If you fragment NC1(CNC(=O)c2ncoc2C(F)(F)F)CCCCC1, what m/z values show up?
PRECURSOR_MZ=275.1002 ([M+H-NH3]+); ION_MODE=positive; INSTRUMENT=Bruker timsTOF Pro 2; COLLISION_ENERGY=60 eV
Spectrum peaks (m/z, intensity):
68.021 [21]  86.005 [372]  91.056 [93]  114.000 [152]  125.096 [21][C8H13O+]  138.038 [52]  163.996 [999][C5HF3NO2+]
Ion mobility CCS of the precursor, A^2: 152.2
